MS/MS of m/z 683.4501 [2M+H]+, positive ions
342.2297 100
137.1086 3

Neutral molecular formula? C19H27N5O. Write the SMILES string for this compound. CC(C)Cn1cc(CNCC2CC(=O)N(C)C2c2cccnc2)cn1. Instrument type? Bruker timsTOF Pro 2. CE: 20 eV. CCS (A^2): 267.5.
